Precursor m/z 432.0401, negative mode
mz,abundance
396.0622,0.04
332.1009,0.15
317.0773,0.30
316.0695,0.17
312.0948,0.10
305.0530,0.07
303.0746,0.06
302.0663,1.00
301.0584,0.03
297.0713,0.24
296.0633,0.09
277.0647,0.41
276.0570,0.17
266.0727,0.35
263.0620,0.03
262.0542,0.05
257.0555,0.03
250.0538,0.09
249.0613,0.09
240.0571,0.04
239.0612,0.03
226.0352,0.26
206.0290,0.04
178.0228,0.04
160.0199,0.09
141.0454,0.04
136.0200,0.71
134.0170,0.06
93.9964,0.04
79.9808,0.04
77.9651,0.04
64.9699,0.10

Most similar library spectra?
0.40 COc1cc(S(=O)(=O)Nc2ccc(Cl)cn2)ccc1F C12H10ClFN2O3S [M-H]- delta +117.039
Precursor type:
[M+Cl]-
Formulas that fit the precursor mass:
C17H14F3N3O3S (-0.2 ppm), C16H17Cl2N5O3 (-0.4 ppm), C11H19N5O7S2 (-4.8 ppm); 101 CHNOPSFCl formulas within 5 ppm
Assigned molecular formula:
C17H14F3N3O3S
Structure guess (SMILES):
c1c(-c2cc(C(F)F)nn2-c2ccc(S(N)(=O)=O)cc2)ccc(OC)c1F
Library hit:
Deracoxib
Which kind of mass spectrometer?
Orbitrap ID-X
Collision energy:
60% (normalized)
